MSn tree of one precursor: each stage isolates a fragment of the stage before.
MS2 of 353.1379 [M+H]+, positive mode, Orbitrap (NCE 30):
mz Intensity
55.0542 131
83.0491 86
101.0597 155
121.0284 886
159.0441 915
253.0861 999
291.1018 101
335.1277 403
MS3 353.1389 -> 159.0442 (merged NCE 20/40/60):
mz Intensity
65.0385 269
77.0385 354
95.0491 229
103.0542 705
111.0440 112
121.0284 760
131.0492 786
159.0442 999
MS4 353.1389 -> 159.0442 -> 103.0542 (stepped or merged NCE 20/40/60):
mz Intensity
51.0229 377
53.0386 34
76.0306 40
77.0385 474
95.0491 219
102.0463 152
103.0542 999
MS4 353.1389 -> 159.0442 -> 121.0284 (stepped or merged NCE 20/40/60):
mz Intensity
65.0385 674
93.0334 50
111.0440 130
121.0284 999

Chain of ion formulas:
C21H21O5+ -(C11H14O3)-> C10H7O2+ -(C2O2)-> C8H7+
C21H21O5+ -(C11H14O3)-> C10H7O2+ -(C3H2)-> C7H5O2+
Q: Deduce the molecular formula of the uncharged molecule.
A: C21H20O5
Q: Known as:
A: 5-(4-(4-(Prop-2-yn-1-yloxy)benzoyl)phenoxy)pentanoic acid
Q: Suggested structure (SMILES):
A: C#CCOc1ccc(C(=O)c2ccc(OCCCCC(=O)O)cc2)cc1
